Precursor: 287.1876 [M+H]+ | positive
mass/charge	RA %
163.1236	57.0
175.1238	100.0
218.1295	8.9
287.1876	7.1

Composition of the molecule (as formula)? C16H22N4O
Which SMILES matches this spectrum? CC#CCNC(=O)NCc1ccc(C)nc1N1CCCC1
What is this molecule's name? 3-(but-2-yn-1-yl)-1-{[6-methyl-2-(pyrrolidin-1-yl)pyridin-3-yl]methyl}urea
Instrument: Bruker timsTOF Pro 2
Energy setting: 20 eV
